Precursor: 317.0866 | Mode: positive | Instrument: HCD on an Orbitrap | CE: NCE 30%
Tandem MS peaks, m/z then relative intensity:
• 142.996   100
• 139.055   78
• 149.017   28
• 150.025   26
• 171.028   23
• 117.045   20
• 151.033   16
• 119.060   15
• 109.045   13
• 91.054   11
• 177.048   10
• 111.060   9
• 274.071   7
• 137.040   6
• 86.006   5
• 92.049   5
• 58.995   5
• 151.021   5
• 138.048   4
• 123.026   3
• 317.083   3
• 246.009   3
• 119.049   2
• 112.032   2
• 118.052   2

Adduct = [M+H]+
Formula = C15H13FN4OS
Precursor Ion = C15H14FN4OS+
Diagnostic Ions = 109.045 = fluorobenzyl
Smiles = Fc1ccccc1OCCSc1nnnn1-c1ccccc1
